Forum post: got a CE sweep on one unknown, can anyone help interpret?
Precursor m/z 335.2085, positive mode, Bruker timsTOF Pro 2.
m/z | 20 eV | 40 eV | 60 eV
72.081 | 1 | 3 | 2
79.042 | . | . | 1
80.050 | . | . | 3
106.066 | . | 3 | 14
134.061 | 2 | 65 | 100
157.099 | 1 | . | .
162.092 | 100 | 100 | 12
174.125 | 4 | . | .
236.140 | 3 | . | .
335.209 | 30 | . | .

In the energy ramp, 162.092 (C10H12NO+) starts as the base peak and 134.061 (C8H8NO+) ends as it.
adduct	[M+H]+
fragments	162.092 C10H12NO+; 134.061 C8H8NO+; 106.066 C7H8N+
formula	C17H26N4O3
smiles	C1CCOC(c2ccncc2)C1NC(=O)CNC(=O)C(N)C(C)C
